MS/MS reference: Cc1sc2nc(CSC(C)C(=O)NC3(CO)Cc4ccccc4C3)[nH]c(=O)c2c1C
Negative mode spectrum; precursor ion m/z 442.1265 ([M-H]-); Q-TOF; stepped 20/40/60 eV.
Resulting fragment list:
mz | I (%)
:-: | :-:
193.045 | 100
224.008 | 8
248.075 | 8
408.138 | 14
442.126 | 27
Ion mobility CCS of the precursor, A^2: 209.3
